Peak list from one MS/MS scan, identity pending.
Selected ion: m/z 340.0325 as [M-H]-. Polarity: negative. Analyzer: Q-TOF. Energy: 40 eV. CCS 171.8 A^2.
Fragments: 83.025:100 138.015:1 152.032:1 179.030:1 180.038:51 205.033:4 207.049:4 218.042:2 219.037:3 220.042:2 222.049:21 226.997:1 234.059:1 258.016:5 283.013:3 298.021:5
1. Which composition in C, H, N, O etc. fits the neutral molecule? C12H9F2N5O3S
2. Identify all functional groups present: benzene ring; aryl fluoride
3. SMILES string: Cc1nc(CS(=O)(=O)c2nc(-c3cc(F)cc(F)c3)n[nH]2)no1
4. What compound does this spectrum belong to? 3-({[3-(3,5-difluorophenyl)-1H-1,2,4-triazol-5-yl]sulfonyl}methyl)-5-methyl-1,2,4-oxadiazole
